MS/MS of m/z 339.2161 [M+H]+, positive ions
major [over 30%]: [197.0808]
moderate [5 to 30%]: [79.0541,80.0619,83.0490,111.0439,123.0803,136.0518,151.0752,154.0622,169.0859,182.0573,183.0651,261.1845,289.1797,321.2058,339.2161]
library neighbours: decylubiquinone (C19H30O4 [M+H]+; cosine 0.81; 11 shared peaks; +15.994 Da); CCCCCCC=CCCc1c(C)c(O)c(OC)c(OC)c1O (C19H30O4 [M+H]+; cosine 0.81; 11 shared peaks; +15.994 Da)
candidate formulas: C17H32F2O2S (-0.8 ppm), C14H31ClN4O3 (+1.0 ppm), C19H30O5 (-1.5 ppm), C12H27FN6O4 (+3.1 ppm), C20H34S2 (-4.0 ppm); 12 CHNOPSFCl formulas within 5 ppm
formula: C19H30O5
precursor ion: C19H31O5+
fragments: 289.1797 C18H25O3+; 197.0808 C10H13O4+; 169.0859 C9H13O3+; 154.0622 C8H10O3+; 151.0752 C9H11O2+; 111.0439 C6H7O2+; 83.0490 C5H7O+; 79.0541 C6H7+
rdbe: 5
class: Lipids and lipid-like molecules > Prenol lipids > Quinone and hydroquinone lipids
groups: ketone; alcohol; methoxy; long alkyl chain
name: idebenone
smiles: COC1=C(OC)C(=O)C(CCCCCCCCCCO)=C(C)C1=O
instrument: Orbitrap ID-X, MSn scans merged into one pseudo-MS2
collision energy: stepped or merged NCE 15/20/40/60
